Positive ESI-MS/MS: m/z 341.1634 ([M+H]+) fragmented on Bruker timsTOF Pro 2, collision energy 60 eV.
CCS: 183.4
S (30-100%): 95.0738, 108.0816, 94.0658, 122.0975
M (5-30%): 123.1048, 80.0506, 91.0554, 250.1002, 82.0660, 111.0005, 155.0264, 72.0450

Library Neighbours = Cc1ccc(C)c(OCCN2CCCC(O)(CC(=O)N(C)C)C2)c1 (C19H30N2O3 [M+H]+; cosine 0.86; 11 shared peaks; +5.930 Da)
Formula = C17H25ClN2O3
Precursor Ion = C17H26ClN2O3+
Smiles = CN(C)C(=O)CC1(O)CCCN(CCOc2ccc(Cl)cc2)C1
Name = 2-{1-[2-(4-chlorophenoxy)ethyl]-3-hydroxypiperidin-3-yl}-N,N-dimethylacetamide
